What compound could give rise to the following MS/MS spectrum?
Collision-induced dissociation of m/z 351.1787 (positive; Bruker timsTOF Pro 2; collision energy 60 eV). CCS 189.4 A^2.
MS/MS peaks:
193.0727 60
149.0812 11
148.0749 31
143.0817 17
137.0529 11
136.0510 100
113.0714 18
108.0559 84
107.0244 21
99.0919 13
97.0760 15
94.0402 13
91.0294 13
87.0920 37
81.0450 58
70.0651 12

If [M+H]+ is correct, the neutral compound is 351.1787 - 1.0073 = 350.1714 Da.
Elemental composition C15H22N6O4 (+3.3 ppm, RDBE 8), picked from 49 formulas within 10 ppm.
Fragment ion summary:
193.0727 C8H9N4O2+, loss of C7H14N2O2
113.0714 C5H9N2O+, loss of C10H14N4O3
107.0244 C5H3N2O+, loss of C10H20N4O3
87.0920 C4H11N2+, loss of C11H12N4O4
81.0450 C4H5N2+, loss of C11H18N4O4
For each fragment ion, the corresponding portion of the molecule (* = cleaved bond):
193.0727 *Cc1nc2c([nH]1)c(=O)n(C)c(=O)n2C
113.0714 *C(=O)N1CCN(*)CC1
87.0920 *N1CCN(*)CC1
81.0450 *N1CCN(*)CC1
Identity: ethyl 4-[(1,3-dimethyl-2,6-dioxo-2,3,6,7-tetrahydro-1H-purin-8-yl)methyl]piperazine-1-carboxylate, C15H22N6O4, structure CCOC(=O)N1CCN(Cc2nc3c([nH]2)c(=O)n(C)c(=O)n3C)CC1.
